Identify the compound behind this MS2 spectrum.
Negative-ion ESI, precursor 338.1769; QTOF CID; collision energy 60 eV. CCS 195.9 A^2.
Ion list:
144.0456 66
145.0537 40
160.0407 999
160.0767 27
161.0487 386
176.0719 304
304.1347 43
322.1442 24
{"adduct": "[M-H]-", "formula": "C21H25NO3", "smiles": "CC(C)c1ccc(O)c(NC(=O)c2cccc(C3CCCOC3)c2)c1"}
